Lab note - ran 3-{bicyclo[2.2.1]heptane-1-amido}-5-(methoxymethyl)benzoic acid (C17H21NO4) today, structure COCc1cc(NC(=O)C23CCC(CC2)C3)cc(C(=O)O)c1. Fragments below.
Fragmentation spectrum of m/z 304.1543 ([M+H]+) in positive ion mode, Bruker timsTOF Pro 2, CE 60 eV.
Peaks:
# mz	norm. int.	label
77.0384	1.00	C6H5+
95.0869	0.80	C7H11+
110.0575	0.16
115.0566	0.49
CCS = 250.1
